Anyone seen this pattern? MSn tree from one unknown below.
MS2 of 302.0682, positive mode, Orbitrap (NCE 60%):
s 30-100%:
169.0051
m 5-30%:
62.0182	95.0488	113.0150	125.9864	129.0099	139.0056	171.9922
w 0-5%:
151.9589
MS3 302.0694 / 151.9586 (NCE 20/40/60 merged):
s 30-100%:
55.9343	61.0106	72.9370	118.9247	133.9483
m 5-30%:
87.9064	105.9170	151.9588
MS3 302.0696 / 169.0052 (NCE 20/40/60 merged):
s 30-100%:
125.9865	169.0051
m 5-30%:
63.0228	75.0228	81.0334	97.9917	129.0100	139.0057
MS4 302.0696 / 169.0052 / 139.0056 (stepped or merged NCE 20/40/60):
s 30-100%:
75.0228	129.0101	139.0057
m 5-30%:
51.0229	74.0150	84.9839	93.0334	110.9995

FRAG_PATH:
C15H13ClN3O2+, minus C7H7N3 gives C8H6ClO2+
Adduct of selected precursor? [M+H]+. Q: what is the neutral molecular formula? C15H12ClN3O2. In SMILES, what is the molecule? n1c(NC(=O)c2cc(Cl)ccc2OC)[nH]c2ccccc12.
